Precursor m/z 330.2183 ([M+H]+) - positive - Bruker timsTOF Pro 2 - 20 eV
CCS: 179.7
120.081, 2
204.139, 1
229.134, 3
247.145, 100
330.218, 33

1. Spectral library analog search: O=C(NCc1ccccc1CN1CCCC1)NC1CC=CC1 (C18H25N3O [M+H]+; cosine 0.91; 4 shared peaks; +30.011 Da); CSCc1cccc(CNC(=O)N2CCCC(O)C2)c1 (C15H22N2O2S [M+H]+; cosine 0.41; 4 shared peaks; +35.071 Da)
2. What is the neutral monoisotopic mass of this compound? 329.2103
3. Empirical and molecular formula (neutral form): C19H27N3O2
4. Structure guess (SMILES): c1ccc(CNC(=O)NC2CC=CC2)c(CN2CCCC2CO)c1
5. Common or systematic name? 3-(cyclopent-3-en-1-yl)-1-[(2-{[2-(hydroxymethyl)pyrrolidin-1-yl]methyl}phenyl)methyl]urea
